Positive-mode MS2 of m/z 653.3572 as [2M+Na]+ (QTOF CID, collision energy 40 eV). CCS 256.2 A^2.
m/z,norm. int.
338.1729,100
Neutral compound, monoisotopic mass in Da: 315.1834. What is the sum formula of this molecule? C19H25NO3. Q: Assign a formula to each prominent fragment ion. 338.1729 C19H25NNaO3+.
